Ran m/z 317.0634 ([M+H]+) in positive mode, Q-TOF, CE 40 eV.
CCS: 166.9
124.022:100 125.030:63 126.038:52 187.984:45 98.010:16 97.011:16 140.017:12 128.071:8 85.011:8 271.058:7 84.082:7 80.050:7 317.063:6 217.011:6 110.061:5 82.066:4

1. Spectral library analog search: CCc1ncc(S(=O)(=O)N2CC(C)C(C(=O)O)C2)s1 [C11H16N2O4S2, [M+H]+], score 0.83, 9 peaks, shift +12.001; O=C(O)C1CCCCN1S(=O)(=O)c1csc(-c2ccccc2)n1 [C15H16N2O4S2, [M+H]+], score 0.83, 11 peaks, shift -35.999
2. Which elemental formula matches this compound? C12H16N2O4S2
3. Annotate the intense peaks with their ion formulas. 126.038 C6H8NS+; 125.030 C6H7NS+; 124.022 C6H6NS+
4. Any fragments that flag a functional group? 84.082 = tetrahydropyridinium (piperidine type)
5. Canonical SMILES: O=C(O)C1CCCN(S(=O)(=O)c2cnc(C3CC3)s2)C1
6. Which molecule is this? 1-[(2-cyclopropyl-1,3-thiazol-5-yl)sulfonyl]piperidine-3-carboxylic acid
